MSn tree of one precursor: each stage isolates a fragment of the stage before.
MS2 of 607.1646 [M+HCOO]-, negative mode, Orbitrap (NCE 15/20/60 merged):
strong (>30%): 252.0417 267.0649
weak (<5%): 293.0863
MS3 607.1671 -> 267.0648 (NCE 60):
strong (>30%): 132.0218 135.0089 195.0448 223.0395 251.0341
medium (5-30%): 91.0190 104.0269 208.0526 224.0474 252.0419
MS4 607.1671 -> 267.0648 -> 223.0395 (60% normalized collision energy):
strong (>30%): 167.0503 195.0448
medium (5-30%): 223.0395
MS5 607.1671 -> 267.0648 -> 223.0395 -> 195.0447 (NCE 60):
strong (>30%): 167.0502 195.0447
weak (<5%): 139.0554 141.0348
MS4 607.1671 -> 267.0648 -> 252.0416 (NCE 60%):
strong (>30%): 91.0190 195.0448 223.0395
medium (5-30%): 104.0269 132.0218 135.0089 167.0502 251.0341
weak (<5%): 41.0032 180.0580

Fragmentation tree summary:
C28H31O15- -(C12H20O11)-> C16H11O4- -(C2H4O)-> C14H7O3- -(CO)-> C13H7O2-
C28H31O15- -(C12H20O11)-> C16H11O4- -(CH3)-> C15H8O4-
1. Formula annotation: C27H30O13
2. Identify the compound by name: Glycyroside
3. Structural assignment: COc1ccc(-c2coc3cc(OC4OC(CO)C(O)C(O)C4OC4OCC(O)(CO)C4O)ccc3c2=O)cc1
